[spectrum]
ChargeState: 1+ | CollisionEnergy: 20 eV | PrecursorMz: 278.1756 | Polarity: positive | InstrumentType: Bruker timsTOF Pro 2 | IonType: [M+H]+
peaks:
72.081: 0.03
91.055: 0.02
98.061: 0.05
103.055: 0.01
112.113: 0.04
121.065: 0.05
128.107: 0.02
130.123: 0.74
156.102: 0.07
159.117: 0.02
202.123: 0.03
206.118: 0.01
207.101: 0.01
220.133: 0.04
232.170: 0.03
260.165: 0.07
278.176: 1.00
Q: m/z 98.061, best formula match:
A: C5H8NO+
Q: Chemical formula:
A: C16H23NO3
Q: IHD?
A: 6
Q: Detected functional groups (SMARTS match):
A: amide; alcohol; benzene ring; morpholine
Q: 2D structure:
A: CC1COC(C)(C)CN1C(=O)C(O)Cc1ccccc1
